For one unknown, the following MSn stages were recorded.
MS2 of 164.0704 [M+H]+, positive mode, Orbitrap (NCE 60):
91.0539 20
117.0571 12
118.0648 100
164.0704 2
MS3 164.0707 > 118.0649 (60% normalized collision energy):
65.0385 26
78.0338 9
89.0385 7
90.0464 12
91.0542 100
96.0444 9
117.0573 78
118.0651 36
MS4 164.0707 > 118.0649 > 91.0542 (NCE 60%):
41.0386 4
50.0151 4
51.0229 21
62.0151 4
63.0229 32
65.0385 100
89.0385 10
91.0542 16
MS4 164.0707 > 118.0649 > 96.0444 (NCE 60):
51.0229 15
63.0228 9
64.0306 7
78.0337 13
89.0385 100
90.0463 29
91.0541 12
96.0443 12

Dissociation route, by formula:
C9H10NO2+ -(CH2O2)-> C8H8N+ -(CHN)-> C7H7+
{"formula": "C9H9NO2", "smiles": "O=C(O)C1Cc2cccnc2C1"}
